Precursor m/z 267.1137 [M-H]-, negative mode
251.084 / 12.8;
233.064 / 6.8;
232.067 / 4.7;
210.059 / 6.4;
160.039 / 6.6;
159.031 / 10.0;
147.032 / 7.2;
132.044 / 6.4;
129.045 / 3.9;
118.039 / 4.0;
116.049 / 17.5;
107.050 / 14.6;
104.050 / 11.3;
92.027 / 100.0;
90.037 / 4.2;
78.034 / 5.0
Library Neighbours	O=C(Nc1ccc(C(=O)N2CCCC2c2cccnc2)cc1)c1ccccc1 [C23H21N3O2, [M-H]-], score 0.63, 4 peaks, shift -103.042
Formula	C16H16N2O2
Fragments	116.049 C8H6N-; 107.050 C7H7O-; 92.027 C6H4O-
Rdbe	10
Groups	amide; methoxy; benzene ring; pyridine
Smiles	c1ccc(C2CC2NC(=O)c2cccc(OC)c2)cn1
Instrument	Bruker timsTOF Pro 2
Collision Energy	40 eV
Ccs	169.0
